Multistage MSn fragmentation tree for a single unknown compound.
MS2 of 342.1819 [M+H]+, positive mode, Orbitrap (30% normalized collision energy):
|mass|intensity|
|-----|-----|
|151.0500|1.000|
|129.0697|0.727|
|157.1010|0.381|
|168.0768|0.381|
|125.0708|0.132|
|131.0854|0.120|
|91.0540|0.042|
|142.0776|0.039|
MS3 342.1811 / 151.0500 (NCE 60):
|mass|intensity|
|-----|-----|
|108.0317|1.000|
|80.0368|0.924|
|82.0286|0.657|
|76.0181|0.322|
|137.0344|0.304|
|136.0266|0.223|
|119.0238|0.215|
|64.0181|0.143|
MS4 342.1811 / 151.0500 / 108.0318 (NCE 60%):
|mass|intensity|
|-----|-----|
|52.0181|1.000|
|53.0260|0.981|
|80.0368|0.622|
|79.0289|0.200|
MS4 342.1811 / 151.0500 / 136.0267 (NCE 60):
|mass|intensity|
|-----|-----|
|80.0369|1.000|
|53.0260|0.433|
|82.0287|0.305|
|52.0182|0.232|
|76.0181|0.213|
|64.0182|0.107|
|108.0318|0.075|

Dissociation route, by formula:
C19H24N3O3+, minus C12H17NO gives C7H7N2O2+, minus C2H3O gives C5H4N2O+
C19H24N3O3+, minus C12H17NO gives C7H7N2O2+, minus CH3 gives C6H4N2O2+
Q: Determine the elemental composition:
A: C19H23N3O3
Q: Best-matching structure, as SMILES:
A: COc1ccc(NC(=O)NC(CC2CCOC2)c2ccccc2)cn1
